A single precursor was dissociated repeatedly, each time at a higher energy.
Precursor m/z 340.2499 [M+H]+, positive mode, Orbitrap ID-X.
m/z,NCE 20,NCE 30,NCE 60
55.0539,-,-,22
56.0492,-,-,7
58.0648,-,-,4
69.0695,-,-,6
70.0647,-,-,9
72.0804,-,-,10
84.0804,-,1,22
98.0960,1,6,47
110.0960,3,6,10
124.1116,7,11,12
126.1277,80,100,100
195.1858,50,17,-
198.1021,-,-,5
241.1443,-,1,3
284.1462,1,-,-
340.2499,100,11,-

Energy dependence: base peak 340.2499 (C20H30N5+) at low CE -> 126.1277 (C8H16N+) at high CE.
Anyone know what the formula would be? C20H29N5
Proposed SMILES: CCCN1CCC(N2CCCC2c2nc(-c3ccccc3)n[nH]2)CC1
Any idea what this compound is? 4-[2-(5-PHENYL-4H-1,2,4-TRIAZOL-3-YL)PYRROLIDIN-1-YL]-1-PROPYLPIPERIDINE
